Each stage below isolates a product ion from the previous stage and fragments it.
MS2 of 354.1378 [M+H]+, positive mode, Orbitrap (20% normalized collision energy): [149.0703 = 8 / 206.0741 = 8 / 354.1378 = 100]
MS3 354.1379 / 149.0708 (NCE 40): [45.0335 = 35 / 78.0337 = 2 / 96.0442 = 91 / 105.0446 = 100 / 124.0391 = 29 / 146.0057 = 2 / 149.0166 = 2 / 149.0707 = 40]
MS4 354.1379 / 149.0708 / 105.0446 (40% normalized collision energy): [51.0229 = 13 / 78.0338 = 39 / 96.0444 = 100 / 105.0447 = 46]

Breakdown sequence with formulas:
C18H20N5OS+, minus C10H11N3S gives C8H9N2O+, minus C2H4O gives C6H5N2+
{"formula": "C18H19N5OS", "smiles": "CCc1cc2c(N3CCN(C(=O)c4ccccn4)CC3)ncnc2s1"}
